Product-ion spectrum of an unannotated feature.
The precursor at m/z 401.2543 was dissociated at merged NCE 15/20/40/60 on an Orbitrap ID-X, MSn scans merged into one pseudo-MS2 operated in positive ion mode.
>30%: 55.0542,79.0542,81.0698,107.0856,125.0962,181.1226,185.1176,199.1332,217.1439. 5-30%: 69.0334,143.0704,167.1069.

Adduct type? [M+H]+
What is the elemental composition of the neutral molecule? C21H36O7
Which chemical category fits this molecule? Dicarboxylic acids and derivatives
Propose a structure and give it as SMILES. CCC(O)CC1CCC(C(C)C(=O)OC(C)CC2CCC(C(C)C(=O)O)O2)O1
Identify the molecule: Bonactin
